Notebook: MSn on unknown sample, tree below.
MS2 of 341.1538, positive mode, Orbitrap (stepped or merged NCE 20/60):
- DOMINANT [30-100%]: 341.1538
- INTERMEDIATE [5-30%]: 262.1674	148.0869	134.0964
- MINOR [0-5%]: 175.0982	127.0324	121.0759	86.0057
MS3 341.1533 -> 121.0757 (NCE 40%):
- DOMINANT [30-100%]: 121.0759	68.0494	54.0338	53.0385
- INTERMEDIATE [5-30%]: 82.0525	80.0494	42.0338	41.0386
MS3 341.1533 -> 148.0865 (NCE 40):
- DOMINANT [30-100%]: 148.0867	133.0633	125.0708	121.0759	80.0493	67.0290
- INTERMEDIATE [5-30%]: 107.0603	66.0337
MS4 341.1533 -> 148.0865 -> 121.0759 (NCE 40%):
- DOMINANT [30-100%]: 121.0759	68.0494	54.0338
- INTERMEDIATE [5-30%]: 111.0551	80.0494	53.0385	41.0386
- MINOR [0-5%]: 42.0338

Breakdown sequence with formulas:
C17H21N6S+ -(C9H11N3S)-> C8H10N3+ -(CHN)-> C7H9N2+
Adduct: [M+H]+
Formula: C17H20N6S
Smiles: Cc1cc(N2CC3CN(c4nccs4)CC3C2)n2nc(C)cc2n1
